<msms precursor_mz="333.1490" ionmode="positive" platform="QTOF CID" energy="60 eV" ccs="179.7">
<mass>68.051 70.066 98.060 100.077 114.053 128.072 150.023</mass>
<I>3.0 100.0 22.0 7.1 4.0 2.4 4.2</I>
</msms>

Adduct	[M+H]+
Candidate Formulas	C15H26ClN2O2P (-1.0 ppm), C14H24N2O5S (+3.4 ppm), C20H19F3O (+8.8 ppm); 56 CHNOPSFCl formulas within 10 ppm
Formula	C14H24N2O5S
Fragments	150.023 C4H8NO3S+; 100.077 C5H10NO+; 98.060 C5H8NO+; 70.066 C4H8N+
Groups	carboxylic acid; amide; sulfonamide; pyrrolidine
Smiles	CC1CCC(NS(=O)(=O)CC(=O)N2CCCC2C(=O)O)CC1
